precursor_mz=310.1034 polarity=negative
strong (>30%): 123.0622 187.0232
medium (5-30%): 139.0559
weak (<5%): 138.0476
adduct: [M-H]-
candidate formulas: C15H22NO2PS (-0.7 ppm), C14H18FN3O2S (+1.0 ppm), C11H22FN3O2S2 (-9.9 ppm); 39 CHNOPSFCl formulas within 10 ppm
formula: C14H18FN3O2S
precursor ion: C14H17FN3O2S-
smiles: CCc1nn(C)cc1NS(=O)(=O)c1cc(C)c(F)c(C)c1
instrument: Bruker timsTOF Pro 2
collision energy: 60 eV
ccs: 172.6
